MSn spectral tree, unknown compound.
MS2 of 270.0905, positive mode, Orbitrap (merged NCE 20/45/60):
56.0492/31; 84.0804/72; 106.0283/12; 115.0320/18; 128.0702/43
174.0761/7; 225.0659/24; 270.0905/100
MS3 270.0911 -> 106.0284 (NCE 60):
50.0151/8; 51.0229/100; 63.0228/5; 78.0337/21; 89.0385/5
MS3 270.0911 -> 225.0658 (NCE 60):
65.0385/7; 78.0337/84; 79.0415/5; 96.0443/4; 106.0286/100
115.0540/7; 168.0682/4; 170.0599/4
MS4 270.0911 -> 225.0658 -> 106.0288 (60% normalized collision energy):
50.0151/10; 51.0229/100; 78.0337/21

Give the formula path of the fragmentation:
C11H16N3O3S+ -(C5H12N2O2S)-> C6H4NO+
adduct: [M+H]+
formula: C11H15N3O3S
smiles: CCc1nnsc1C(=O)N1CCCC(C(=O)O)C1
